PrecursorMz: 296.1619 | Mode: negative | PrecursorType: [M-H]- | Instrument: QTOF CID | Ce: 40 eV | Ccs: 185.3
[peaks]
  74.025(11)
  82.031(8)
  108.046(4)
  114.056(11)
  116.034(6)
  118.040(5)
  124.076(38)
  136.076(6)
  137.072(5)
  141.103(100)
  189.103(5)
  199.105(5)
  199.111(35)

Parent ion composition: C14H22N3O4-
Peak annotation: 141.103 C7H13N2O-, 124.076 C7H10NO-, 114.056 C5H8NO2-, 82.031 C4H4NO-, 74.025 C2H4NO2-
The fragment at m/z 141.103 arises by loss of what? C7H9NO3
Deduce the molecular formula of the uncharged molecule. C14H23N3O4
SMILES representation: CC(=O)N1CC(OCC(=O)NC2CCC(=O)NC2(C)C)C1
